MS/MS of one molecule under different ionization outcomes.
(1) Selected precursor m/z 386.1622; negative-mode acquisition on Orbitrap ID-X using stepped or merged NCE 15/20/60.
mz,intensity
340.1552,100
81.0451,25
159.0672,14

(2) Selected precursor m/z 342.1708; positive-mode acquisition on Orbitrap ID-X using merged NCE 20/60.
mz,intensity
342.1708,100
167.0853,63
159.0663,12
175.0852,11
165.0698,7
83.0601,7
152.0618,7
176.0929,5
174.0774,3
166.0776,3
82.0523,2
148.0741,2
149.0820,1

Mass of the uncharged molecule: 341.1640 from 386.1622 as [M+HCOO]-; 341.1635 from 342.1708 as [M+H]+.
1. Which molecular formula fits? C21H19N5
2. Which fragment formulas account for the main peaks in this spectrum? from the [M+HCOO]- precursor, 340.1552 C21H18N5-; 159.0672 C8H7N4-; 81.0451 C4H5N2-
3. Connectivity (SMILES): Cc1nccn1-c1cc(NC(c2ccccc2)c2ccccc2)ncn1
